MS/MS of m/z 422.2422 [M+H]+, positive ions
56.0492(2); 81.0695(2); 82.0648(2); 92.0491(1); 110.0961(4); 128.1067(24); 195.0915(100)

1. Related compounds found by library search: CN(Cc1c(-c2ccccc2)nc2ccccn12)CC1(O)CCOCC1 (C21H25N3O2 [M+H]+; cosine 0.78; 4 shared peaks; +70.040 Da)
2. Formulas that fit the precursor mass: C22H41Cl2NS (+3.0 ppm), C25H31N3O3 (-3.8 ppm), C18H36F4NO3P (-4.7 ppm); 31 CHNOPSFCl formulas within 5 ppm
3. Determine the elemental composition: C25H31N3O3
4. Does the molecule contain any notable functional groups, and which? alcohol, carbamate, benzene ring, piperidine, imidazole
5. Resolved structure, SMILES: CC(C)(C)OC(=O)N1CCC(C(CO)n2c(-c3ccccc3)nc3ccccc32)CC1
6. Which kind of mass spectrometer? Orbitrap ID-X
7. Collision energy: NCE 60%
